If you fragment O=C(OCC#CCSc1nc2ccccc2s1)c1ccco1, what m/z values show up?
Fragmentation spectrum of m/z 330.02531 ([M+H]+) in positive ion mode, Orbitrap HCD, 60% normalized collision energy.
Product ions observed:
30-100%: 95.01260
5-30%: 82.99483,109.01052,167.99353,173.02939,174.03713,185.02933,186.03711,218.00928
0-5%: 65.03845,91.05406,113.02318,115.05409,136.02148,142.06499,165.97794
